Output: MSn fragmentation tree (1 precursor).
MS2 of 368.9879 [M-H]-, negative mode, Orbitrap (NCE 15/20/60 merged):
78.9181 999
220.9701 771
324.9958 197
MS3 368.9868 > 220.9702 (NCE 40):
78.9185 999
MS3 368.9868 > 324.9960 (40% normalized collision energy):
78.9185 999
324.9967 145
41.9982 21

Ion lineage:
C17H10BrN2O3- -(C8H4O3)-> C9H6BrN2-
C17H10BrN2O3- -(CO2)-> C16H10BrN2O-
Formula	C17H11BrN2O3
Smiles	O=C(O)c1ccccc1C(=O)Nc1ccc(Br)c2cccnc12
Name	2-[(5-bromoquinolin-8-yl)carbamoyl]benzoic acid
